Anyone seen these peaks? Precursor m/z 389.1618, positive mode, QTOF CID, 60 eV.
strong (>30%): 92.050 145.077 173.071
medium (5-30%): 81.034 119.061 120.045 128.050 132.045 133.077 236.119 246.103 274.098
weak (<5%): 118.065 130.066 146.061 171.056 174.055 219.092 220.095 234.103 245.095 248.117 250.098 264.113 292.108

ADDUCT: [M+H]+
FORMULA: C22H20N4O3
SMILES: Cc1ccc2nc(CNc3ccccc3C(=O)NCc3ccco3)cc(=O)n2c1
